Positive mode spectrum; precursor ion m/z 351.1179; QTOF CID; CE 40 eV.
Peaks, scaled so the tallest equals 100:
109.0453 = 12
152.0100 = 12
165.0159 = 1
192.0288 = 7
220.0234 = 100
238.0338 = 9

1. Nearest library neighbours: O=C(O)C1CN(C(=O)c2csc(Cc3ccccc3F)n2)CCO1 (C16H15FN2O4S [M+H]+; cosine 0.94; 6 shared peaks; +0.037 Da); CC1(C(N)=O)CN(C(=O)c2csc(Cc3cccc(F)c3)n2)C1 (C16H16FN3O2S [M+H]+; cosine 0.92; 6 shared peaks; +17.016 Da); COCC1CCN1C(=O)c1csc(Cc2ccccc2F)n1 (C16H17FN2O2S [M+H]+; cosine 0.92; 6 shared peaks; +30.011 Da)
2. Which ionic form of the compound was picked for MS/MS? [M+H]+
3. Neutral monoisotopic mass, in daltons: 350.1100
4. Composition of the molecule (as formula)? C17H19FN2O3S
5. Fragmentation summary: 220.0234 C11H7FNOS+, 192.0288 C10H7FNS+, 109.0453 C7H6F+
6. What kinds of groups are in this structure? amide, methoxy, benzene ring, pyrrolidine, thiazole, aryl fluoride
7. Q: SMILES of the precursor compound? COC1CN(C(=O)c2csc(Cc3ccc(F)cc3)n2)CC1OC
